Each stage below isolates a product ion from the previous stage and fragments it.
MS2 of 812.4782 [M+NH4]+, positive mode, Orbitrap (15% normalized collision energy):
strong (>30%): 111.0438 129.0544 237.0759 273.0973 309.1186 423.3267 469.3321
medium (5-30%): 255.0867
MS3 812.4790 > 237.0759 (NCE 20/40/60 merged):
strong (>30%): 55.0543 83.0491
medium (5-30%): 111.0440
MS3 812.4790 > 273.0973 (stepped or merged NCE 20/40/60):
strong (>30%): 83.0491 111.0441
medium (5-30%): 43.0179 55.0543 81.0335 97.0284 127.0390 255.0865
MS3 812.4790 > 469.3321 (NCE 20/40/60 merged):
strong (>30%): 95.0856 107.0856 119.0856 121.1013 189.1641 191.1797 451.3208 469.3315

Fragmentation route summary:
C42H70NO14+ -(C30H57NO9)-> C12H13O5+
C42H70NO14+ -(C30H53NO7)-> C12H17O7+
C42H70NO14+ -(C12H25NO10)-> C30H45O4+
1. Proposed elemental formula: C42H66O14
2. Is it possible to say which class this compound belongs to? Prenol lipids / Terpene glycosides
3. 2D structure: CC1CCC2(C(=O)O)CCC3(C(=O)O)C(=CCC4C5(C)CCC(OC6OC(C)C(OC7OC(CO)C(O)C(O)C7O)C(O)C6O)C(C)(C)C5CCC43C)C2C1C
